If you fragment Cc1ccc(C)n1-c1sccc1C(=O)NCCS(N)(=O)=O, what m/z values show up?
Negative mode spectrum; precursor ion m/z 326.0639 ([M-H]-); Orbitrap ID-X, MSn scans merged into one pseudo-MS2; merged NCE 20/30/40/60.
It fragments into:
strong (>30%): 61.9704 79.9808 326.0638
medium (5-30%): 41.9983 63.9623 78.9733 93.9967 149.0023
weak (<5%): 90.0349 91.0383 105.9966 116.0143 117.0176
